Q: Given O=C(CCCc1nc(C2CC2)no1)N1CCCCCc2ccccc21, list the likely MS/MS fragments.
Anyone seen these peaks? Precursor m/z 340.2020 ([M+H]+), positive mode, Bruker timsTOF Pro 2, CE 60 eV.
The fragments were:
77.0387	8
83.0606	15
91.0546	7
104.0499	9
106.0657	100
117.0576	9
118.0658	52
128.0497	12
130.0655	17
131.0728	6
132.0447	96
132.0816	9
144.0810	7
146.0606	17
146.0966	9
156.0810	8
160.1129	8
162.1278	7
174.0919	15
230.1545	11
Ion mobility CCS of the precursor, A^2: 183.7
